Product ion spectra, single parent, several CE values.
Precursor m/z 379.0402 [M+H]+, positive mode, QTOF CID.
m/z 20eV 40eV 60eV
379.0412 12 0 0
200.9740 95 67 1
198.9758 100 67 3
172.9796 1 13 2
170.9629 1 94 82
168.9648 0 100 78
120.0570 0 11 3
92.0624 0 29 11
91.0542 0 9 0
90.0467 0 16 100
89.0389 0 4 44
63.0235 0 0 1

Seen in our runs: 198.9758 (C8H8BrO+) tops the low-energy scan, 90.0467 (C7H6+) tops the high-energy scan.
Q: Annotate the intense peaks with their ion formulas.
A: 198.9758 C8H8BrO+; 168.9648 C7H6Br+; 92.0624 C7H8+; 90.0467 C7H6+; 89.0389 C7H5+
Q: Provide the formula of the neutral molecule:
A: C15H15BrN4O3
Q: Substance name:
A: 7-[(5-bromo-2-methoxyphenyl)methyl]-1,3-dimethyl-2,3,6,7-tetrahydro-1H-purine-2,6-dione
Q: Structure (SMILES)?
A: O=c1n(C)c(=O)c2c(ncn2Cc2cc(Br)ccc2OC)n1C
